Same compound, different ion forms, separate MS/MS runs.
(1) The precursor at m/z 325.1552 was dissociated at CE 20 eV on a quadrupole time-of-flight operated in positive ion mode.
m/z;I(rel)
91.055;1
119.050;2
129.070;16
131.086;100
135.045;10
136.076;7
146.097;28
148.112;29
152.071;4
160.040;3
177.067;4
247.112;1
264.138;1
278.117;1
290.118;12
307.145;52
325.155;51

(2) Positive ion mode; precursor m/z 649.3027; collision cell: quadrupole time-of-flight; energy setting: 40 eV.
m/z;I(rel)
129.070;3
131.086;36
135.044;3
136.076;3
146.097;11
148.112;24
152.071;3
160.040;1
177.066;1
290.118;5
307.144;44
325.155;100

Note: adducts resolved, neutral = 324.1479 from 325.1552 as [M+H]+; 324.1477 from 649.3027 as [2M+H]+.
Q: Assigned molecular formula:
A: C19H20N2O3
Q: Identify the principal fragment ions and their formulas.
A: from the [M+H]+ precursor, 307.145 C19H19N2O2+; 148.112 C10H14N+; 146.097 C10H12N+; 131.086 C10H11+; 129.070 C10H9+
Q: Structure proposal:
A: O=C(NCc1cccc(C(=O)O)c1)NCC1CCc2ccccc21
